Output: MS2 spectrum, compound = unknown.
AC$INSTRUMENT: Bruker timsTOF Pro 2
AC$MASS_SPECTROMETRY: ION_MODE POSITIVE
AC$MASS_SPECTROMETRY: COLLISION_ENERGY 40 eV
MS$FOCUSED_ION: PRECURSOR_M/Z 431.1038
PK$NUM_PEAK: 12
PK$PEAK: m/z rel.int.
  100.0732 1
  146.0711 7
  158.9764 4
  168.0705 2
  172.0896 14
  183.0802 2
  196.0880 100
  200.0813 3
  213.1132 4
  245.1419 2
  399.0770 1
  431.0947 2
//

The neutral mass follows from [M+H]+ as 431.1038 - 1.0073 = 430.0965 Da.
Accurate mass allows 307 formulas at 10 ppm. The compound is C21H20Cl2N4O2 (+0.4 ppm, 13 rings plus double bonds).
Fragment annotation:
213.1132 C12H13N4+, loss of C9H8Cl2O2
196.0880 C11H15ClN+, loss of C10H6ClN3O2
158.9764 C7H5Cl2+, loss of C14H16N4O2
146.0711 C8H8N3+, loss of C13H13Cl2NO2
Q: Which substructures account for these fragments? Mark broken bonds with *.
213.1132 *C1CC(c2nc(-c3cccnc3)c[nH]2)N(*)C1
158.9764 *Cc1ccc(Cl)cc1Cl
146.0711 *c1nc(-c2cccnc2)c[nH]1
What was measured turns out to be c1(CC(=O)N2CC(OC)CC2c2nc(-c3cccnc3)c[nH]2)ccc(Cl)cc1Cl, i.e. C21H20Cl2N4O2.
